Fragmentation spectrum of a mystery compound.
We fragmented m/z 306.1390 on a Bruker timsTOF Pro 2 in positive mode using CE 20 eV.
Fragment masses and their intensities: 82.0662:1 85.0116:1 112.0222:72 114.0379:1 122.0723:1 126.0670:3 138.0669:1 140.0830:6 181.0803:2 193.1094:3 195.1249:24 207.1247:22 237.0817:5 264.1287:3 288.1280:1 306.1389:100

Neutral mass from [M+H]+: 306.1390 - 1.0073 = 305.1317 Da.
Tolerance 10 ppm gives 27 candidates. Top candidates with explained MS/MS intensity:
C14H25ClNO2P +1.9 ppm, 98%
C14H19N5OS +2.3 ppm, 100%
C12H24N3O2PS -3.1 ppm, 100%
C11H17F2N5O3 +5.8 ppm, 100%
C13H23NO5S +6.7 ppm, 98%
Candidates C14H19N5OS and C11H17F2N5O3 explain the spectrum equally; C14H19N5OS is correct (+2.3 ppm, RDBE 8).
Candidate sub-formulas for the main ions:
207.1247 C10H15N4O+, loss of C4H5NS
195.1249 C9H15N4O+, loss of C5H5NS
193.1094 C9H13N4O+, loss of C5H7NS
140.0830 C6H10N3O+, loss of C8H10N2S
112.0222 C5H6NS+, loss of C9H14N4O
Interpreted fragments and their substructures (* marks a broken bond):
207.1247 *CN1CCC(n2ccc(NC(C)=O)n2)C1
195.1249 *N1CCC(n2ccc(NC(C)=O)n2)C1
193.1094 *N1CCC(n2ccc(NC(C)=O)n2)C1
140.0830 *C(*)n1ccc(NC(C)=O)n1
Everything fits CC(=O)Nc1ccn(C2CCN(Cc3scnc3C)C2)n1, a C14H19N5OS molecule.
